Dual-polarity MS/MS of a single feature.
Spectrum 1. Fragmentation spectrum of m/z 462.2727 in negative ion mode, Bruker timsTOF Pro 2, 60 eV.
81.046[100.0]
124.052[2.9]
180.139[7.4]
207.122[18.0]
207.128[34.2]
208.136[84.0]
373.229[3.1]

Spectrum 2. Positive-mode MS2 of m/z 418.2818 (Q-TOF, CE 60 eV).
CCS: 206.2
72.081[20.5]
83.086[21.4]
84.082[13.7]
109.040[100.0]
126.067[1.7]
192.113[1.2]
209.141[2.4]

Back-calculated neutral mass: 417.2745 from 462.2727 as [M+HCOO]-; 417.2745 from 418.2818 as [M+H]+.
What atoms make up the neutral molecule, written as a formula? C22H35N5O3
Exercise: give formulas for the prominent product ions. from the [M+H]+ precursor, 109.040 C5H5N2O+, 84.082 C5H10N+, 83.086 C6H11+, 72.081 C4H10N+
Resolved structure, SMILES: CC(C)C(NC(=O)C1CCCCC1)C(=O)N1CCC(NC(=O)c2cnn(C)c2)CC1
